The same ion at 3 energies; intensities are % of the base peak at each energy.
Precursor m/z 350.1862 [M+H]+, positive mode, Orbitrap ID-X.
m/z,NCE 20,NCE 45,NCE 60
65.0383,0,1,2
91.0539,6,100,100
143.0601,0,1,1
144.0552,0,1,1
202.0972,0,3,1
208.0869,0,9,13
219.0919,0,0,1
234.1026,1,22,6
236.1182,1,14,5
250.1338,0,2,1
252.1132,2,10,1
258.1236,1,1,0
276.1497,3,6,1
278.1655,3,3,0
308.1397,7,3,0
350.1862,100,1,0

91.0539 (C7H7+) becomes the base peak at high energy, while 350.1862 (C21H24N3O2+) holds that role at low energy.
1. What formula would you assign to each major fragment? 252.1132 C15H14N3O+; 236.1182 C15H14N3+; 234.1026 C15H12N3+; 208.0869 C13H10N3+; 91.0539 C7H7+
2. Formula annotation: C21H23N3O2
3. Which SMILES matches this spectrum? CCOC(=O)c1nc(N(Cc2ccccc2)C(C)C)c2ccccc2n1
4. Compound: ethyl 4-[benzyl(propan-2-yl)amino]quinazoline-2-carboxylate
